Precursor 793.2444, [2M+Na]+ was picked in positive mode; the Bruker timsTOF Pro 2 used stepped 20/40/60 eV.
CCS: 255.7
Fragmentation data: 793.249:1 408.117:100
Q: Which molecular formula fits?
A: C19H19N3O6
Q: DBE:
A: 12
